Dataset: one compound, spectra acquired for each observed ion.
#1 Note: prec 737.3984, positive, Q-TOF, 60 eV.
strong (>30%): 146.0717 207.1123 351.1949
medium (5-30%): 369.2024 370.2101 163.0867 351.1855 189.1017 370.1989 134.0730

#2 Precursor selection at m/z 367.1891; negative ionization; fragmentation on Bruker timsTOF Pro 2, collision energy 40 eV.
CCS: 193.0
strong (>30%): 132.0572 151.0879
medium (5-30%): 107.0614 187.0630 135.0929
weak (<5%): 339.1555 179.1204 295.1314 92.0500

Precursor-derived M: 368.1956 from 737.3984 as [2M+H]+; 368.1964 from 367.1891 as [M-H]-.
{"formula": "C19H24N6O2", "fragments": "from the [2M+H]+ precursor, 369.2024 C19H25N6O2+, 207.1123 C11H15N2O2+, 189.1017 C11H13N2O+, 163.0867 C9H11N2O+, 146.0717 C8H8N3+", "smiles": "CCn1nc2c(c1C(=O)NCc1nnc3ccc(C)cn13)CC(C)OC2C"}
